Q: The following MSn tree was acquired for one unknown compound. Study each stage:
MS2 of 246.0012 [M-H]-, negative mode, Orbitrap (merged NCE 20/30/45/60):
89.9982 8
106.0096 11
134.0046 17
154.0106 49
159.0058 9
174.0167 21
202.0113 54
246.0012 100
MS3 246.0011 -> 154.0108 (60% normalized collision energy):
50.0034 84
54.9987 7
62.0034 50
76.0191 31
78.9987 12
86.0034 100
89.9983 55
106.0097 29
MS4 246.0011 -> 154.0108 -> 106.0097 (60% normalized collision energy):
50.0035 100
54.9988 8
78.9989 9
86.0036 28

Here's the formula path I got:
C9H3F3NO4- -(C2HFO3)-> C7H2F2NO- -(CHFO)-> C6HFN-
{"formula": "C9H4F3NO4", "smiles": "O=C(O)c1cc2c(C(F)(F)F)cc(=O)[nH]c2o1", "name": "6-oxo-4-(trifluoromethyl)-6H,7H-furo[2,3-b]pyridine-2-carboxylic acid"}
